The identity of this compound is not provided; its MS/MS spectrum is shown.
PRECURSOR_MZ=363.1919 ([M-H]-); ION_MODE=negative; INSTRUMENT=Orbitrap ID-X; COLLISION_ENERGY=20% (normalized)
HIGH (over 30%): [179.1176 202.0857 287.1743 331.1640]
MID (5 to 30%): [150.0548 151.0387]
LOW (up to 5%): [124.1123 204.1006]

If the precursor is [M-H]-, then M = 363.1919 + 1.0073 = 364.1992 Da.
Of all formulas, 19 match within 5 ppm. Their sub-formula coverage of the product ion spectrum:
C14H29ClN6O3 +0.6 ppm, 78%
C13H29N6O4P +1.1 ppm, 89%
C19H28N2O5 -1.8 ppm, 100%
C12H25FN8O4 +2.5 ppm, 89%
C12H28N8O3S -3.7 ppm, 88%
Fragment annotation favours C19H28N2O5, with a -1.8 ppm error and RDBE of 7.
Explaining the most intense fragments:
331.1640 C18H23N2O4-, loss of methanol (CH4O)
287.1743 C17H23N2O2-, loss of C2H4O3
202.0857 C12H12NO2-, loss of C7H15NO3
179.1176 C10H15N2O-, loss of C9H12O4
150.0548 C8H8NO2-, loss of C11H19NO3
Which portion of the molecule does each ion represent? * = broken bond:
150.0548 *NC(=O)c1ccc(OC)cc1
Spectrum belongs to methyl N-(4-(((4-methoxyphenyl)carbonyl)amino)butanoyl)leucinate (C19H28N2O5); structure given as COC(=O)C(CC(C)C)NC(=O)CCCNC(=O)c1ccc(OC)cc1.
